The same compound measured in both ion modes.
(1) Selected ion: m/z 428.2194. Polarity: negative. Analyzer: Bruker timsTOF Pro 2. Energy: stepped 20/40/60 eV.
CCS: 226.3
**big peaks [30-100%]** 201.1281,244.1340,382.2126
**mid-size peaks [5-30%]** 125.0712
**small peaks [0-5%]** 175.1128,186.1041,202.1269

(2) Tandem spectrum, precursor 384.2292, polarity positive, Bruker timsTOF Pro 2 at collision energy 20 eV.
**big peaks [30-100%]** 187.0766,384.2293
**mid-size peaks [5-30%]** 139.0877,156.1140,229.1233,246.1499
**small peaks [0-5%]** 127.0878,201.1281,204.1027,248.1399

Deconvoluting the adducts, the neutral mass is 383.2212 from 428.2194 as [M+HCOO]-; 383.2219 from 384.2292 as [M+H]+.
formula	C22H29N3O3
fragments	from the [M+HCOO]- precursor, 382.2126 C22H28N3O3-, 244.1340 C15H18NO2-, 201.1281 C14H17O-, 125.0712 C6H9N2O-
smiles	CC(C)c1ccc2c(c1)C1(CCO2)CC1C(=O)NCCc1nc(C(C)C)no1
